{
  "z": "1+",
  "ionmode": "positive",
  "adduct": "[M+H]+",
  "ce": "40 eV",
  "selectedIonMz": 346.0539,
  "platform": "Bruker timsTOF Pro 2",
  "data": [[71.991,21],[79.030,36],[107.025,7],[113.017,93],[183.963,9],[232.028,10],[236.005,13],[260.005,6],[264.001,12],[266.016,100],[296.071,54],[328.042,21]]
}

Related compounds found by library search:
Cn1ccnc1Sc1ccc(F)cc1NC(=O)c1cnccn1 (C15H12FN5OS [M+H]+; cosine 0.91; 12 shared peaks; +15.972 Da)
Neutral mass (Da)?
345.0451
Formula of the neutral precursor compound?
C15H12ClN5OS
MS2 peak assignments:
328.042 C15H11ClN5S+; 266.016 C11H9ClN3OS+; 236.005 C10H7ClN3S+; 113.017 C4H5N2S+; 79.030 C4H3N2+
In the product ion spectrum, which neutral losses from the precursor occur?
H2O (water) to 328.042
functional_groups:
amide; benzene ring; imidazole; aryl chloride
SMILES:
Cn1ccnc1Sc1ccc(Cl)cc1NC(=O)c1cnccn1
